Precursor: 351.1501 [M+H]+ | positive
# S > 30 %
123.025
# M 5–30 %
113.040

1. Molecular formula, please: C21H19FN2O2
2. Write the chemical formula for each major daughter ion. 123.025 C7H4FO+
3. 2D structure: O=C(NCC(c1ccco1)N1CCc2ccccc21)c1cccc(F)c1
4. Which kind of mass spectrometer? Orbitrap ID-X
5. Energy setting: 60% (normalized)
